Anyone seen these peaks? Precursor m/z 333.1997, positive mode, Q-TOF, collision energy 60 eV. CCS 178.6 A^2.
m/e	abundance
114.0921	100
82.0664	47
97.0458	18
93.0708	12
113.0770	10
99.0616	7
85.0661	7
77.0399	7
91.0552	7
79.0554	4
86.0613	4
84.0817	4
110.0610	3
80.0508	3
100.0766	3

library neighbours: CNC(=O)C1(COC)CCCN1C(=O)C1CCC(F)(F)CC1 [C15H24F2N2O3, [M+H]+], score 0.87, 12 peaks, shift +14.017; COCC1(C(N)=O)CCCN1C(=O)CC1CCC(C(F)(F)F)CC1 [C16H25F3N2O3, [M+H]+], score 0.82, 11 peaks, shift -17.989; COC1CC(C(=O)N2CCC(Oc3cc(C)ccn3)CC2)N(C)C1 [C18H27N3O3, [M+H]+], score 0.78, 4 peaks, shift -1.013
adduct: [M+H]+
formula: C16H26F2N2O3
fragments: 114.0921 C6H12NO+; 113.0770 C7H10F+; 82.0664 C5H8N+
groups: amide, methoxy, pyrrolidine
smiles: CNC(=O)C1(COC)CCCN1C(=O)CC1CCC(F)(F)CC1
